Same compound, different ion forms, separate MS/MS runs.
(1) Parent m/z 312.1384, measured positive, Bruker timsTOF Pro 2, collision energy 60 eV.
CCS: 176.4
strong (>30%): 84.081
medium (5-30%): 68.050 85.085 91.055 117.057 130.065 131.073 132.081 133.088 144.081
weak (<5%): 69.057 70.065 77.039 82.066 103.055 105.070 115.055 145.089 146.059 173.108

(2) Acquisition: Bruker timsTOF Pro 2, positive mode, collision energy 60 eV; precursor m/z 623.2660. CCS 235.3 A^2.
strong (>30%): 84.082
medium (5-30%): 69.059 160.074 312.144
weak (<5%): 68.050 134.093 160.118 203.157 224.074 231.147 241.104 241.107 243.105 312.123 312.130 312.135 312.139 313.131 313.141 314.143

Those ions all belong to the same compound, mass 311.1311 from 312.1384 as [M+H]+, 311.1294 from 623.2660 as [2M+H]+.
1. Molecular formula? C14H21N3O3S
2. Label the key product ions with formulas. from the [2M+H]+ precursor, 160.074 C10H10NO+, 84.082 C5H10N+, 69.059 C4H7N+
3. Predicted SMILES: Cc1cc(S(N)(=O)=O)cc(NC(=O)CN(C)C2CC2)c1C
4. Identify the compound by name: 2-[cyclopropyl(methyl)amino]-N-(2,3-dimethyl-5-sulfamoylphenyl)acetamide
